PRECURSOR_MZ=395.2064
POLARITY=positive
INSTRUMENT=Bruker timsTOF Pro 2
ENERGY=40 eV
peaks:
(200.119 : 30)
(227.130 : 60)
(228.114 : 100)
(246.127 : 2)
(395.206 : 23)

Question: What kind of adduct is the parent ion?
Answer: [M+H]+
Question: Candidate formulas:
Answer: C11H28F2N6O7 (+0.9 ppm), C20H25F3N4O (+2.7 ppm), C22H26N4O3 (-3.5 ppm), C19H35FO3S2 (-5.2 ppm), C11H29ClF2N8O3 (-7.1 ppm); 77 CHNOPSFCl formulas within 10 ppm
Question: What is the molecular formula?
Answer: C20H25F3N4O
Question: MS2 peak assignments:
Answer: 228.114 C13H14N3O+; 200.119 C12H14N3+
Question: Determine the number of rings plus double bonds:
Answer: 9
Question: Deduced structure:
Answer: Cc1cc(C(=O)NC2CCCC(C(F)(F)F)C2)c2nc3n(c2n1)CCCCC3
